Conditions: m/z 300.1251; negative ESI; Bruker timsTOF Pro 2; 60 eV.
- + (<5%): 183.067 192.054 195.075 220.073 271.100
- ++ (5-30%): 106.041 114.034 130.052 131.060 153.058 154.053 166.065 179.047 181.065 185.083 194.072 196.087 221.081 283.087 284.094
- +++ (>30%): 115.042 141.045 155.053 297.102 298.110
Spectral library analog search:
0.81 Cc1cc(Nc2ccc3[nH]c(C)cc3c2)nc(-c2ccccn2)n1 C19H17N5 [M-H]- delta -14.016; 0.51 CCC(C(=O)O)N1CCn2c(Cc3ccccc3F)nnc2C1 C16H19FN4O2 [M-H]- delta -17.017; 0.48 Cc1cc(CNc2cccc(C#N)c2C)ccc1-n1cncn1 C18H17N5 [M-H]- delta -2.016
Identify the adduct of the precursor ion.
[M-H]-
Which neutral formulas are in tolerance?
C10H25ClN3O3P (+0.6 ppm), C10H19N7O2S (+0.9 ppm), C18H15N5 (-1.2 ppm), C8H21FN5O4P (+2.8 ppm), C14H23NO4S (-8.0 ppm); 30 CHNOPSFCl formulas within 10 ppm
What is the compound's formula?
C18H15N5
Predicted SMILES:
Cc1cc(Nc2ccc3[nH]ccc3c2)nc(-c2ccccn2)n1
